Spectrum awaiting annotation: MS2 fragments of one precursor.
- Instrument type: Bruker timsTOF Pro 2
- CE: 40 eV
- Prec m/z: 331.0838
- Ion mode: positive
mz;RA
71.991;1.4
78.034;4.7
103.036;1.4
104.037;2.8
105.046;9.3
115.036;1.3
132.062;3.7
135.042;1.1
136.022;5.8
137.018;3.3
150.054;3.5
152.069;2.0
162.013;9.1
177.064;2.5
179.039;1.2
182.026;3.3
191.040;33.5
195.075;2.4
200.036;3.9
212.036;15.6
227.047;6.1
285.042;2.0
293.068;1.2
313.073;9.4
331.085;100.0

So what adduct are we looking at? [M+H]+. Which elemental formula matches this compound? C13H13F3N4OS. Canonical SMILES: OC1(C(F)(F)F)CCN(c2nnc(-c3ccccn3)s2)CC1. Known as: 1-[5-(pyridin-2-yl)-1,3,4-thiadiazol-2-yl]-4-(trifluoromethyl)piperidin-4-ol.
